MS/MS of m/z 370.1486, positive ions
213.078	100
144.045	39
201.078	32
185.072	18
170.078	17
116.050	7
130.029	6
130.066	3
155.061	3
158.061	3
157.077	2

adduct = [M+H]+
neutral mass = 369.1401
candidate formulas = C19H17F2N5O (+3.3 ppm), C16H27ClF2NO2P (-6.2 ppm), C12H22F2N5O4P (+9.7 ppm); 78 CHNOPSFCl formulas within 10 ppm
formula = C19H17F2N5O
precursor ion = C19H18F2N5O+
fragments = 213.078 C11H9N4O+; 201.078 C10H9N4O+; 170.078 C9H10F2N+
groups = aniline nitrogen, benzene ring, pyrimidine
smiles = Cn1c(=O)c2ccccc2n2c(CNc3cccc(C(C)(F)F)c3)nnc12
name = 1-({[3-(1,1-difluoroethyl)phenyl]amino}methyl)-4-methyl-4H,5H-[1,2,4]triazolo[4,3-a]quinazolin-5-one
instrument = Bruker timsTOF Pro 2
collision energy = 40 eV
ccs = 185.1
